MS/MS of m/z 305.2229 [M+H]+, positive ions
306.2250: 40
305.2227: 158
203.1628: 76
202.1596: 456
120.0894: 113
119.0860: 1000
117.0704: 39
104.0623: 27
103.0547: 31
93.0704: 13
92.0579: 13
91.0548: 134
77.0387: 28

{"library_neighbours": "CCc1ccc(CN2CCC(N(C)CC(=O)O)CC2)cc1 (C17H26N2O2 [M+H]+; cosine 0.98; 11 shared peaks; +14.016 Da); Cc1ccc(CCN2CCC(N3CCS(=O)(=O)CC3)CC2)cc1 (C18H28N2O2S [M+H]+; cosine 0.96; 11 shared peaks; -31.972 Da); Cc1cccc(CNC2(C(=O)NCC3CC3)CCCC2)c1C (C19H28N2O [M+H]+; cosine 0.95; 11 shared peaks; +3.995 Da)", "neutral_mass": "304.2151", "candidate_formulas": "C18H28N2O2 (+1.8 ppm), C16H33O3P (-3.6 ppm), C17H33ClO2 (-4.2 ppm), C15H32N2O2S (-9.3 ppm), C16H27F3N2 (+9.8 ppm); 9 CHNOPSFCl formulas within 10 ppm", "formula": "C18H28N2O2", "diagnostic_ions": "91.0548 = benzyl/tropylium, 77.0387 = phenyl", "smiles": "CCN(CC(=O)O)C1CCN(Cc2c(C)cccc2C)CC1", "instrument": "Bruker timsTOF Pro 2", "collision_energy": "20/40/60 eV combined", "ccs": "168.5"}
